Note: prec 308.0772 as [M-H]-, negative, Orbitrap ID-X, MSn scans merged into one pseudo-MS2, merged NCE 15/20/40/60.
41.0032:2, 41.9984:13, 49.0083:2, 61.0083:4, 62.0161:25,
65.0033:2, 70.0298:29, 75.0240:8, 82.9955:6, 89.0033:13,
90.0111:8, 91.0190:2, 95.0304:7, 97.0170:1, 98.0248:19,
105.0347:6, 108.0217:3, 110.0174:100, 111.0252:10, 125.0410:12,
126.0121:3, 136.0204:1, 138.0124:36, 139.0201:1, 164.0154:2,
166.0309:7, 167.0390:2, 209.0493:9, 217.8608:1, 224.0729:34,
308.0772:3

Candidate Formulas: C15H16FNO3S (+3.2 ppm), C11H15N7S2 (+4.7 ppm), C13H13F2N5S (-4.8 ppm), C11H16FNO8 (-4.9 ppm); 23 CHNOPSFCl formulas within 5 ppm
Formula: C15H16FNO3S
Precursor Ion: C15H15FNO3S-
Smiles: COc1ccc(C(=O)NCC(C)(O)c2cccs2)cc1F
